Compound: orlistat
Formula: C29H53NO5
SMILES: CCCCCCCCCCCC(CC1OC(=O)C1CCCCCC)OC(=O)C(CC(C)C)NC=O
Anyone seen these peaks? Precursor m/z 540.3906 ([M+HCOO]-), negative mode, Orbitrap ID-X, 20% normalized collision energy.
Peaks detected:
44.9977 201 CHO2-
140.0712 411 C7H10NO2-
158.0818 999 C7H12NO3-
